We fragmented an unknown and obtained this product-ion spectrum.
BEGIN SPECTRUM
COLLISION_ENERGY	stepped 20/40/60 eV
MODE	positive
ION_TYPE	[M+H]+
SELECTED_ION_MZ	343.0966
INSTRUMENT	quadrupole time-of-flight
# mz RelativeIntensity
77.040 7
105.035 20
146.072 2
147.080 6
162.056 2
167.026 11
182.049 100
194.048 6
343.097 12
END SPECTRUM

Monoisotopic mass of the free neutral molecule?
342.0884
What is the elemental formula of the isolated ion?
C17H16ClN4O2+
Base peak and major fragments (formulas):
194.048 C9H9ClN3+; 182.049 C8H9ClN3+; 105.035 C7H5O+; 77.040 C6H5+
Composition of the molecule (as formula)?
C17H15ClN4O2
Total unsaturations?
12
Tentative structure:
Cn1c(NC(=O)CNC(=O)c2ccccc2)nc2cc(Cl)ccc21
